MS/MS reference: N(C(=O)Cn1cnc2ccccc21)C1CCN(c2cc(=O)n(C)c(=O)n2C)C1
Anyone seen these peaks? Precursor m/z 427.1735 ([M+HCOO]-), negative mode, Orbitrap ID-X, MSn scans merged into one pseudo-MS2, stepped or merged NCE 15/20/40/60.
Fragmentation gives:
> 30 %:
381.1679
5–30 %:
41.9982,117.0456,129.0457,131.0612,154.0620,174.0670,223.1197
≤ 5 %:
82.0296,92.0503,97.0405,102.0348,147.0559,178.0618,214.0984
